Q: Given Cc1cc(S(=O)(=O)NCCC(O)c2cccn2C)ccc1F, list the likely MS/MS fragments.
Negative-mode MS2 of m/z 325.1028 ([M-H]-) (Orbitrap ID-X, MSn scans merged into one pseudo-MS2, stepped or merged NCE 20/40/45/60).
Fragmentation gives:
61.971	13	NOS-
63.962	6	O2S-
77.965	5	NO2S-
78.973	14	HNO2S-
79.981	21	H2NO2S-
109.046	6	C7H6F-
122.061	2	C7H8NO-
124.057	32
173.008	4	C7H6FO2S-
188.019	100	C7H7FNO2S-
325.102	29	C15H18FN2O3S-
